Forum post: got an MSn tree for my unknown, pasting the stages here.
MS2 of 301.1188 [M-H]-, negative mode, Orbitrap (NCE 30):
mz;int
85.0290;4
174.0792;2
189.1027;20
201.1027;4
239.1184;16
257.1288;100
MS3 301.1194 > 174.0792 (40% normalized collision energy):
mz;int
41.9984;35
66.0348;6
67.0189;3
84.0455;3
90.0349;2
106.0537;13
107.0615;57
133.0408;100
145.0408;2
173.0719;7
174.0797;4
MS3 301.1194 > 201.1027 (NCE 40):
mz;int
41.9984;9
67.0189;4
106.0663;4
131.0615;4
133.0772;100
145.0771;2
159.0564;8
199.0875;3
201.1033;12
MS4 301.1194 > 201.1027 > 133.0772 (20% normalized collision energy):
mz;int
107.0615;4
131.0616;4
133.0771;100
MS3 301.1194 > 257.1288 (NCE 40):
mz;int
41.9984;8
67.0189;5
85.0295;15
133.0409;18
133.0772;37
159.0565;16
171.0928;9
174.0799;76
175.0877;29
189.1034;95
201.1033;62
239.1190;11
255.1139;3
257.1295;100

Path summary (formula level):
C16H17N2O4- -(C6H7O3)-> C10H10N2O-
C16H17N2O4- -(C4H4O3)-> C12H13N2O- -(C4H4O)-> C8H9N2-
C16H17N2O4- -(CO2)-> C15H17N2O2-
1. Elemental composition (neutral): C16H18N2O4
2. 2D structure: O=C1CCCCN1c1cccc(NC(=O)C2(C(=O)O)CC2)c1
